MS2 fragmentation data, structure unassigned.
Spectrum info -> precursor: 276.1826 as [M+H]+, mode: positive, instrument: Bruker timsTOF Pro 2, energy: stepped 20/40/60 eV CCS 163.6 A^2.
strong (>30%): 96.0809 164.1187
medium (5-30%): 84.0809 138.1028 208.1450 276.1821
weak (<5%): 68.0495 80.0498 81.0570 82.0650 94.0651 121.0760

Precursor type [M+H]+; M(neutral) = 276.1826 - 1.0073 = 275.1753 Da.
Even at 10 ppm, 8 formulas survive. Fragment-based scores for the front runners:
C11H22FN5O2 -1.6 ppm, 64%
C14H21N5O +2.6 ppm, 100%
C12H26N3O2P -3.4 ppm, 64%
C13H25NO5 +7.5 ppm, 61%
C11H25N5OS -9.7 ppm, 64%
Selected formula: C14H21N5O (error +2.6 ppm, RDBE 7).
Explaining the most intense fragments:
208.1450 C11H18N3O+, loss of C3H4N2
164.1187 C9H14N3+, loss of C5H8N2O
138.1028 C7H12N3+, loss of C7H10N2O
96.0809 C6H10N+, loss of C8H12N4O
94.0651 C6H8N+, loss of C8H14N4O
84.0809 C5H10N+, loss of C9H12N4O
82.0650 C5H8N+, loss of C9H14N4O
81.0570 C5H7N+, loss of C9H15N4O
Confirmed: CC(C)c1nc(CN2CCCC2Cn2cccn2)no1 (C14H21N5O).
